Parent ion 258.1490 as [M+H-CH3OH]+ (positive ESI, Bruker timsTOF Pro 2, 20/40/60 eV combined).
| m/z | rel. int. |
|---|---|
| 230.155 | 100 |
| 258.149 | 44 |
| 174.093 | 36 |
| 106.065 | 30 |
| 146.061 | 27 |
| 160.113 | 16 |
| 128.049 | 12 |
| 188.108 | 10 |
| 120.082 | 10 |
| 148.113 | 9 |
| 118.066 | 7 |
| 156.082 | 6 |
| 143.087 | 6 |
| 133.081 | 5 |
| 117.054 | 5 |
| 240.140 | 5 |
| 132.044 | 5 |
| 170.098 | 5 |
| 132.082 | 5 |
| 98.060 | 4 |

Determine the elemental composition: C17H23NO3. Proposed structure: COC(=O)CCCCC(=O)N1CCC(C)c2ccccc21. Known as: methyl 6-(4-methyl-1,2,3,4-tetrahydroquinolin-1-yl)-6-oxohexanoate.
